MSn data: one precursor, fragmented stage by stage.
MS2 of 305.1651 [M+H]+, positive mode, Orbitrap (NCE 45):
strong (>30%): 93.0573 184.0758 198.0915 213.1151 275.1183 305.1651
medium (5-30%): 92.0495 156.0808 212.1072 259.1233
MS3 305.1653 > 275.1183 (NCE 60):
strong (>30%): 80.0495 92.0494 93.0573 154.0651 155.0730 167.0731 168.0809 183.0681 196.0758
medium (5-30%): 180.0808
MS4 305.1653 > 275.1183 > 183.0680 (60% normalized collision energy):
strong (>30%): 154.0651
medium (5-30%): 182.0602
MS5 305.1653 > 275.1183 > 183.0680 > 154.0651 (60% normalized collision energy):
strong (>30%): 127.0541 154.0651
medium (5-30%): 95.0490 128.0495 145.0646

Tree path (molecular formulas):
C20H21N2O+ -(C2H6)-> C18H15N2O+ -(C6H6N)-> C12H9NO+ -(CHO)-> C11H8N+
Q: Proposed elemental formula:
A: C20H20N2O
Q: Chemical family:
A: Organoheterocyclic compounds > Pyridines and derivatives
Q: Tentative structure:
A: CCC1CC(=Cc2cccnc2)C(=O)C(=Cc2cccnc2)C1
